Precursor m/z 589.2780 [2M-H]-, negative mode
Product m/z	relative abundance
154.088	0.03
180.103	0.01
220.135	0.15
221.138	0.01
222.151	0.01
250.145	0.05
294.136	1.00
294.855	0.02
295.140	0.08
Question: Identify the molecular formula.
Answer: C15H21NO5
Question: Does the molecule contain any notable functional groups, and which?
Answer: carboxylic acid, amide, pyrrolidine
Question: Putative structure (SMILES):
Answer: O=C(C1OCC2CCCC21)N1CC2COCC2(C(=O)O)C1
Question: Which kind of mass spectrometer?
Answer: Bruker timsTOF Pro 2
Question: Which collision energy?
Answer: 20/40/60 eV combined
Question: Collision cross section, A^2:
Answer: 235.1
